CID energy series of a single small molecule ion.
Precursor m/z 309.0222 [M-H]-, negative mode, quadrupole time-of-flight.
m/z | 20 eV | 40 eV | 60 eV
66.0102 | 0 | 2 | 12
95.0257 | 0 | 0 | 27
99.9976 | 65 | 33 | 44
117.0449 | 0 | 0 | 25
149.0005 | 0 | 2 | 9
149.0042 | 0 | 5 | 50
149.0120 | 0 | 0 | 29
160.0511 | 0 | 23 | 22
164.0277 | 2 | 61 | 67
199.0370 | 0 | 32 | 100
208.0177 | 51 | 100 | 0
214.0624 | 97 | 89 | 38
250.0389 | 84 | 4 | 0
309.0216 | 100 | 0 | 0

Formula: C12H11ClN4O2S
Can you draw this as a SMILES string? CC(NC(=O)c1ccccc1Cl)C(=O)Nc1nncs1
